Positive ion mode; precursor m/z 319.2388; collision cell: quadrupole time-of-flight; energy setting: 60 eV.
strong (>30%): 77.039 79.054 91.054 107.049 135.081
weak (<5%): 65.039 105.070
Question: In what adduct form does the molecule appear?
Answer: [M+H]+
Question: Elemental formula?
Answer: C19H30N2O2
Question: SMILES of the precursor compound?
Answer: CCCNC(=O)C1(NCc2cccc(OCC)c2)CCCCC1
Question: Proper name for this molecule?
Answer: 1-{[(3-ethoxyphenyl)methyl]amino}-N-propylcyclohexane-1-carboxamide
